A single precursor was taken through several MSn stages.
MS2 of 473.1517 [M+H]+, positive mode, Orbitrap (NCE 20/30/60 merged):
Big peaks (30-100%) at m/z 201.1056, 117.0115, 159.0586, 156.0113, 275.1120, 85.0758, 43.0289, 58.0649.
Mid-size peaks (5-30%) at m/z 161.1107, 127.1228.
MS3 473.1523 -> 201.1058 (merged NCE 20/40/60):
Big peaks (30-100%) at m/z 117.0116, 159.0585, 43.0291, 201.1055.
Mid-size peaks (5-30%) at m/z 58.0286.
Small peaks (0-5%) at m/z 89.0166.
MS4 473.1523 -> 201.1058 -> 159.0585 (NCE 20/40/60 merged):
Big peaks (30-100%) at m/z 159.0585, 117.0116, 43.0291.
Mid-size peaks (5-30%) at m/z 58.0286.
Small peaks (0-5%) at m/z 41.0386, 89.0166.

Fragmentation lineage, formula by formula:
C19H29N4O6S2+ -(C10H12N2O5S)-> C9H17N2OS+ -(C3H6)-> C6H11N2OS+
- Write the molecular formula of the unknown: C19H28N4O6S2
- Putative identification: Cefathiamidine
- Propose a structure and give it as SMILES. CC(=O)OCC1=C(C(=O)O)N2C(=O)C(NC(=O)CSC(=NC(C)C)NC(C)C)C2SC1
